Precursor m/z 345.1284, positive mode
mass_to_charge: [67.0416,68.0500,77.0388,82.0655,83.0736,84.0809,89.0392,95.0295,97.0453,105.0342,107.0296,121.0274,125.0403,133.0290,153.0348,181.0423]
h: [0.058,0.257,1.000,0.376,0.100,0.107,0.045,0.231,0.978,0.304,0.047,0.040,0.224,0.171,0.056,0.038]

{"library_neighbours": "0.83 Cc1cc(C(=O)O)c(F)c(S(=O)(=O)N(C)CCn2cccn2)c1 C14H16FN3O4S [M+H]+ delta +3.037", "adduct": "[M+H]+", "neutral_mass": "344.1206", "candidate_formulas": "C15H18F6O2 (+0.1 ppm), C15H21FN2O4S (+1.5 ppm), C17H22ClFO4 (+6.0 ppm), C21H16F4 (+6.7 ppm), C9H22Cl2N8O2 (-9.2 ppm); 80 CHNOPSFCl formulas within 10 ppm", "formula": "C15H21FN2O4S", "fragments": "97.0453 C6H6F+, 95.0295 C6H4F+, 82.0655 C5H8N+, 77.0388 C6H5+, 68.0500 C4H6N+", "smiles": "N(C)(C)CC1CCN(S(=O)(=O)c2cc(C)cc(C(=O)O)c2F)C1", "instrument": "Bruker timsTOF Pro 2", "collision_energy": "60 eV", "ccs": "178.4"}
